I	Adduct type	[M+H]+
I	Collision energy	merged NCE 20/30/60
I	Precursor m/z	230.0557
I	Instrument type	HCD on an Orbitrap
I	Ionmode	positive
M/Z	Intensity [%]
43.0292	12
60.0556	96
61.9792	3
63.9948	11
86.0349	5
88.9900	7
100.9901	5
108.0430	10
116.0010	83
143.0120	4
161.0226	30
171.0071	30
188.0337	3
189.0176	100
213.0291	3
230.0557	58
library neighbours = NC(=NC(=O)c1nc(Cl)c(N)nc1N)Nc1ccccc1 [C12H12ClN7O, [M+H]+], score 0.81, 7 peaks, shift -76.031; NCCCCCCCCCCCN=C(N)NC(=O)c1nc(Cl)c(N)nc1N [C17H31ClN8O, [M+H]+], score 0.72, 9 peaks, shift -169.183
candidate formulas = C11H7N3O3 (-1.4 ppm), C7H11F3NO2P (+2.1 ppm), C6H8ClN7O (+2.3 ppm), C6H16ClN3S2 (+4.4 ppm); 7 CHNOPSFCl formulas within 5 ppm
formula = C6H8ClN7O
groups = guanidine, aryl chloride
smiles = NC(N)=NC(=O)c1nc(Cl)c(N)nc1N
name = Amiloride
